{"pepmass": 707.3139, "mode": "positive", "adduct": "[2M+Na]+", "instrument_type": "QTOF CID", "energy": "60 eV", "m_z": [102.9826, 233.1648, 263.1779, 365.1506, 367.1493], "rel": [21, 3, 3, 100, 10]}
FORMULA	C16H26N2O4S
PRECURSOR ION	C32H52N4NaO8S2+
FRAGMENTS	365.1506 C16H26N2NaO4S+; 102.9826 CH4NaO2S+
RDBE	5
SMILES	CC1(C)CCC(c2nc(C3(S(C)(=O)=O)CCOCC3)no2)CC1
